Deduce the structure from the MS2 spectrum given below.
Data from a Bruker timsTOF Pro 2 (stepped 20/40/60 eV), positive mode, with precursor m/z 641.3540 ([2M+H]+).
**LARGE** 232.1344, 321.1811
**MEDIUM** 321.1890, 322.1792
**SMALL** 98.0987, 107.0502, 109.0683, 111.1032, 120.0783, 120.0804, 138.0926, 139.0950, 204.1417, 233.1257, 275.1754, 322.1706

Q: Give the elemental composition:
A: C17H24N2O4
Q: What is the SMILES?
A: O=C(COc1ccccc1)N1CCCC(N(C)CC(=O)O)CC1
